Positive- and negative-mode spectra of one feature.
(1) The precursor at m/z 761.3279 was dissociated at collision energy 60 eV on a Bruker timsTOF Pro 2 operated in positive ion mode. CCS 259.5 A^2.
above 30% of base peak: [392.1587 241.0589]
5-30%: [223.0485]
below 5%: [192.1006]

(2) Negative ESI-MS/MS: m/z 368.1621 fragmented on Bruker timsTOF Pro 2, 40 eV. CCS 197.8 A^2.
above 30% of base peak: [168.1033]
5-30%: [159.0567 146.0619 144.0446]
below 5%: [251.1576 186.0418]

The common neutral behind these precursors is 369.1693 from 761.3279 as [2M+Na]+, 369.1694 from 368.1621 as [M-H]-.
Which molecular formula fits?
C20H23N3O4
Determine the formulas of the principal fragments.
from the [2M+Na]+ precursor, 392.1587 C20H23N3NaO4+, 223.0485 C11H8N2NaO2+, 192.1006 C9H15NNaO2+
Proposed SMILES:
Cc1nn(CC(=O)N2C(C(=O)O)CC3CCCCC32)c(=O)c2ccccc12
